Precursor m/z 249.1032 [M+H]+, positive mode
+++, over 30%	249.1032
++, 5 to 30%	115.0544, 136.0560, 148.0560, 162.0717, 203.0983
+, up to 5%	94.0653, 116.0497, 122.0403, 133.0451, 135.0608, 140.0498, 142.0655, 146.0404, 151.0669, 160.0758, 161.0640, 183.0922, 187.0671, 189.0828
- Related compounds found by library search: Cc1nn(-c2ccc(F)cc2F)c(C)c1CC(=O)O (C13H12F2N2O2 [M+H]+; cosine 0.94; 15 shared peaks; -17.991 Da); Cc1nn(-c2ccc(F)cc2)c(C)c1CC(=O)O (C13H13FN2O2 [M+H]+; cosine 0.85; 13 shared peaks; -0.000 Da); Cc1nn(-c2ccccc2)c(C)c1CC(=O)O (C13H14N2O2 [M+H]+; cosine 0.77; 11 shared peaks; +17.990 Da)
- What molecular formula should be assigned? C13H13FN2O2
- Formula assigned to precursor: C13H14FN2O2+
- Main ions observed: 203.0983 C12H12FN2+
- Write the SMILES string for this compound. c1ccc(-n2nc(C)c(CC(=O)O)c2C)c(F)c1
- Instrument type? Orbitrap ID-X
- Which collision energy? NCE 20/45/60 merged
